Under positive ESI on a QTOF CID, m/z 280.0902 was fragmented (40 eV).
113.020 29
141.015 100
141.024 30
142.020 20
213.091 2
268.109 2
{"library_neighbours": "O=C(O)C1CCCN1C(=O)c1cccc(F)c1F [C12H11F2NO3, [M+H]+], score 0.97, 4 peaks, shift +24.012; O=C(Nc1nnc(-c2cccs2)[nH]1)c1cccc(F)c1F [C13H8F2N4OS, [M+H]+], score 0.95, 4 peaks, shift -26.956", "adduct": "[M+H]+", "formula": "C13H11F2N3O2", "smiles": "O=C(NCc1nc(C2CC2)no1)c1cccc(F)c1F"}
